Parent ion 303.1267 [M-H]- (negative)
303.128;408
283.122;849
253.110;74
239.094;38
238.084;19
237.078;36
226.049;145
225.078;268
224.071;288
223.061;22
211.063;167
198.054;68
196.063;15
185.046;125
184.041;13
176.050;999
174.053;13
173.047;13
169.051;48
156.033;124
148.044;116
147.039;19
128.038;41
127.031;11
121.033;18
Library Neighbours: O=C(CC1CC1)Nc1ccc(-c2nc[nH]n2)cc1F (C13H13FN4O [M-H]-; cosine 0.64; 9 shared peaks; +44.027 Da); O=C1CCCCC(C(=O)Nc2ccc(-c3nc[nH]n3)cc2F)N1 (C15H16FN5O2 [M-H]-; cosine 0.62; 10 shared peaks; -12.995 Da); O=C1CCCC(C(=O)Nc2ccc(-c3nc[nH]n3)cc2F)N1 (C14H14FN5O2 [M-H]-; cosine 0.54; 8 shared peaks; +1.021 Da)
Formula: C15H17FN4O2
Fragments: 283.122 C15H15N4O2-, 225.078 C12H9N4O-, 211.063 C11H7N4O-
Name: rac-(2R,3S)-2-ethyl-N-[2-fluoro-4-(1H-1,2,4-triazol-3-yl)phenyl]oxolane-3-carboxamide
Smiles: C1(CC)OCCC1C(=O)Nc1ccc(-c2nc[nH]n2)cc1F
Instrument: Bruker timsTOF Pro 2
Collision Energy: 40 eV
Ccs: 174.7
